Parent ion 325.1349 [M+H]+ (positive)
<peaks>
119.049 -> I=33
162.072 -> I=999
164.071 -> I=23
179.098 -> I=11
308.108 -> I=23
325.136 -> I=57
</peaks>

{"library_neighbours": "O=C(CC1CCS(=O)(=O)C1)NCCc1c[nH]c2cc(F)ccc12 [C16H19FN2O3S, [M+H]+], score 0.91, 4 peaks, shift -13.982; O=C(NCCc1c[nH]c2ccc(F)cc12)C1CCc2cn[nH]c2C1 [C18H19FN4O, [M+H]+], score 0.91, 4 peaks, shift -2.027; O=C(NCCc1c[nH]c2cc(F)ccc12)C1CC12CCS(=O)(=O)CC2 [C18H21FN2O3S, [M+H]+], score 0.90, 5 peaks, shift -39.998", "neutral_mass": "324.1274", "candidate_formulas": "C19H17FN2O2 (+0.7 ppm), C12H25N2O4PS (+1.1 ppm), C10H20N4O8 (-1.5 ppm), C11H21FN4O4S (+2.7 ppm); 48 CHNOPSFCl formulas within 10 ppm", "formula": "C19H17FN2O2", "fragments": "162.072 C10H9FN+, 119.049 C8H7O+", "rdbe": "12", "smiles": "C(=O)(NCCc1c[nH]c2cc(F)ccc12)C1COc2ccccc21", "instrument": "Bruker timsTOF Pro 2", "collision_energy": "20 eV", "ccs": "173.1"}
